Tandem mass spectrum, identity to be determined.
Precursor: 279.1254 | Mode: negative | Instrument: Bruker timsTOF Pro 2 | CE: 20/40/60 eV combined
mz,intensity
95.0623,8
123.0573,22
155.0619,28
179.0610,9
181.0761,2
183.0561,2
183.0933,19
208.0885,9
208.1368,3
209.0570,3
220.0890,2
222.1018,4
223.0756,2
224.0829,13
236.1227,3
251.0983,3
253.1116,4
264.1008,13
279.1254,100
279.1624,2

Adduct [M-H]- -> M = 279.1254 + 1.0073 = 280.1327 Da
Formula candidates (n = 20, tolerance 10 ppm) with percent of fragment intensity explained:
C16H16N4O +0.9 ppm, 94%
C8H20N6O3S +3.3 ppm, 91%
C14H21N2O2P -5.0 ppm, 87%
C9H13FN10 +6.5 ppm, 77%
C9H21N4O4P +9.4 ppm, 82%
best_formula=C16H16N4O ppm_error=+0.9 rdbe=11
Working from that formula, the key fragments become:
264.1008 C15H12N4O-, loss of a methyl radical (CH3)
224.0829 C13H10N3O-, loss of C3H5N
208.0885 C13H10N3-, loss of C3H5NO
183.0933 C12H11N2-, loss of C4H4N2O
179.0610 C12H7N2-, loss of C4H8N2O
155.0619 C10H7N2-, loss of C6H8N2O
123.0573 C6H7N2O-, loss of C10H8N2
Putative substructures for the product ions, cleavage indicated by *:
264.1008 *C(NC(=O)NCC#C)c1ccc(-c2cncnc2)cc1
224.0829 *C(=O)NC(C)c1ccc(-c2cncnc2)cc1
183.0933 *C(C)c1ccc(-c2cncnc2)cc1
155.0619 *c1ccc(-c2cncnc2)cc1
The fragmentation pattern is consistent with C#CCNC(=O)NC(C)c1ccc(-c2cncnc2)cc1, formula C16H16N4O.
